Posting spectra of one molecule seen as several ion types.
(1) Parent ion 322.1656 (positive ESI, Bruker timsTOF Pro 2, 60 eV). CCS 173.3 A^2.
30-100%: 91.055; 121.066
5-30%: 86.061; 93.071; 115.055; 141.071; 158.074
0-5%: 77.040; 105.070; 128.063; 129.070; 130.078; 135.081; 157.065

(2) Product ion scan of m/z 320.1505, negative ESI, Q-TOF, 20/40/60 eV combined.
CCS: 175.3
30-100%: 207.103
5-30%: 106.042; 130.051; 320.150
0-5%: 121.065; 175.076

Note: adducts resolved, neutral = 321.1583 from 322.1656 as [M+H]+, 321.1578 from 320.1505 as [M-H]-.
Which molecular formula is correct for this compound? C17H23NO5. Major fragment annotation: from the [M+H]+ precursor, 158.074 C11H10O+; 121.066 C8H9O+; 115.055 C9H7+; 91.055 C7H7+; 86.061 C4H8NO+. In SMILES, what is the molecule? COc1ccccc1CC(C)CC(=O)N1CCOCC1C(=O)O.
